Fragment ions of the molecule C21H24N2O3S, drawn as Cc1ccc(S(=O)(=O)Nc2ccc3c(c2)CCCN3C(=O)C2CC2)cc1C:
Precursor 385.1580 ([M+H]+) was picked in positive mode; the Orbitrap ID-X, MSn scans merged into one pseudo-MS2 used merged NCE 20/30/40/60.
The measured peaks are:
peak 69.0333 I=7 "C4H5O+"; peak 104.0493 I=6 "C7H6N+"; peak 105.0572 I=10 "C7H7N+"; peak 131.0602 I=9; peak 132.0680 I=19; peak 147.0914 I=100 "C9H11N2+"; peak 215.1179 I=14 "C13H15N2O+"; peak 385.1579 I=30 "C21H25N2O3S+"
